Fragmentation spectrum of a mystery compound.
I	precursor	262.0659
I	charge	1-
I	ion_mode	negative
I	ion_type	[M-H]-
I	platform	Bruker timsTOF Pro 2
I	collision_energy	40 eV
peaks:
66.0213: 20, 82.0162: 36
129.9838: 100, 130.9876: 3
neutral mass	263.0728
formula	C12H13N3O2S
groups	aniline nitrogen; sulfonamide; benzene ring; pyrazole
smiles	Cc1cccc2c1CCN2S(=O)(=O)c1cn[nH]c1
